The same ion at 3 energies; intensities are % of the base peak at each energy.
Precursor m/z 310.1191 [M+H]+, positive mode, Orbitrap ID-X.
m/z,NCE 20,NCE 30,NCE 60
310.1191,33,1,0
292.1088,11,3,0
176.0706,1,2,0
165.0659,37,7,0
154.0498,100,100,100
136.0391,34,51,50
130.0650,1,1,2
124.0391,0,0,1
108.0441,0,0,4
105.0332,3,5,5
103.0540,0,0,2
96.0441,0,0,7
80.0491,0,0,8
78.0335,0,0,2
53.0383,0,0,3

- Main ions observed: 292.1088 C17H14N3O2+, 165.0659 C8H9N2O2+, 136.0391 C7H6NO2+
- Which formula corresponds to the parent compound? C17H15N3O3
- What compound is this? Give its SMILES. Cn1cccc(C(=O)NCc2cc(-c3ccccc3)on2)c1=O
